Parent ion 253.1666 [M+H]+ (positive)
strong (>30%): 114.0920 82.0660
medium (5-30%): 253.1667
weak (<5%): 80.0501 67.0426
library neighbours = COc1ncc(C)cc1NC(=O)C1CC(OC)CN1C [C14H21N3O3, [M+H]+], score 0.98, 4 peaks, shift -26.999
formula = C12H20N4O2
fragments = 114.0920 C6H12NO+, 82.0660 C5H8N+
rdbe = 5
smiles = C(=O)(Nc1cnn(CC)c1)C1CC(OC)CN1C
instrument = Bruker timsTOF Pro 2
collision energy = stepped 20/40/60 eV
ccs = 159.6
